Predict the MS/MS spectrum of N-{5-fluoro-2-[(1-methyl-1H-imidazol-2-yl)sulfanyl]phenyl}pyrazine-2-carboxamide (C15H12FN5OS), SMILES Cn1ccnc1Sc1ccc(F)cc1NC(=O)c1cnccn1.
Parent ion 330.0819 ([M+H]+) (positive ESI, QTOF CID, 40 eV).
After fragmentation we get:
<pre>
71.9905  28
79.0293  33 C4H3N2+
83.0605  6 C4H7N2+
107.0242  6 C5H3N2O+
113.0171  100 C4H5N2S+
220.0341  11 C10H7FN3S+
248.0280  7
250.0450  70 C11H9FN3OS+
252.0422  6
271.0444  6
280.0996  43
312.0717  14 C15H11FN5S+
</pre>
